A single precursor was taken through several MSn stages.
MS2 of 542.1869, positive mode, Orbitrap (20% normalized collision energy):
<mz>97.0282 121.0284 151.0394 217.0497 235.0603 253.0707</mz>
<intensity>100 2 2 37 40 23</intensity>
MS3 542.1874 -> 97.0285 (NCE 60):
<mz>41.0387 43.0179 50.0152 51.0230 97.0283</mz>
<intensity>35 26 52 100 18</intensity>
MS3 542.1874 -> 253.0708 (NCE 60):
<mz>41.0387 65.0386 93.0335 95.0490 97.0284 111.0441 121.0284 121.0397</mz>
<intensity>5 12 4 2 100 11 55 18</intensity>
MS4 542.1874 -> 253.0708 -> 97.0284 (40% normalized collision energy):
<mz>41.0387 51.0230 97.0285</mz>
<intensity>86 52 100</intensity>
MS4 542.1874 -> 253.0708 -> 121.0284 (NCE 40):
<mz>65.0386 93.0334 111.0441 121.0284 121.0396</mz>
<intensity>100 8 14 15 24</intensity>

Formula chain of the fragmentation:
C24H32NO13+ -(C19H27NO11)-> C5H5O2+
C24H32NO13+ -(C12H19NO7)-> C12H13O6+ -(C7H8O4)-> C5H5O2+
C24H32NO13+ -(C12H19NO7)-> C12H13O6+ -(C5H8O4)-> C7H5O2+
{"adduct": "[M+NH4]+", "formula": "C24H28O13", "class": "Organic oxygen compounds > Organooxygen compounds > Carbohydrates and carbohydrate conjugates", "np_class": "Terpenoids; Meroterpenoids", "smiles": "O=C(OCC1(O)COC(OC2C(Oc3ccc(O)cc3)OC(CO)C(O)C2O)C1O)c1ccc(O)cc1", "reported_from": "Myrsine seguinii"}
